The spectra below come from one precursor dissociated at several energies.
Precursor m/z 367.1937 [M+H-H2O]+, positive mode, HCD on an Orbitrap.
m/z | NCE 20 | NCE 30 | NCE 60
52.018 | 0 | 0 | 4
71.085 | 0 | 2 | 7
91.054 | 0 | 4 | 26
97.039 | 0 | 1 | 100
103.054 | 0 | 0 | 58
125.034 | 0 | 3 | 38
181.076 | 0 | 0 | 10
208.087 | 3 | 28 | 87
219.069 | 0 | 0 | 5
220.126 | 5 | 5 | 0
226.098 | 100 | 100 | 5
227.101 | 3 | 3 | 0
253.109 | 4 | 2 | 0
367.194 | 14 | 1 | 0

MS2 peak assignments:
226.098 C13H12N3O+, 208.087 C13H10N3+, 103.054 C8H7+, 91.054 C7H7+
Provide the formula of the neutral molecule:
C19H25BN4O4
Title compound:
Bortezomib
Enter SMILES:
CC(C)CC(NC(=O)C(Cc1ccccc1)NC(=O)c1cnccn1)B(O)O
